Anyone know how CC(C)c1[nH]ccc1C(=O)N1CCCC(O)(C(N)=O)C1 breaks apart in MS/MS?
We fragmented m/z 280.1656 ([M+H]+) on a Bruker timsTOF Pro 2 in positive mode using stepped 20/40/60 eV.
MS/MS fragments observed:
68.050 / 3% C4H6N+; 80.049 / 6% C5H6N+; 92.050 / 2% C6H6N+; 93.058 / 15% C6H7N+; 100.076 / 4% C5H10NO+; 108.081 / 15% C7H10N+; 121.052 / 5% C7H7NO+; 136.076 / 100% C8H10NO+; 145.097 / 11% C6H13N2O2+
